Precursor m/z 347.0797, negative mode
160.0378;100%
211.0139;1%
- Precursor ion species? [M-H]-
- Determine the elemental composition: C13H15F3N4O2S
- Identify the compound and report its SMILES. Cc1c(S(=O)(=O)NCCc2ccc(C(F)(F)F)cn2)cnn1C
- Instrument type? Bruker timsTOF Pro 2
- Which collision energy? 20/40/60 eV combined
- Collision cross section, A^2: 192.4
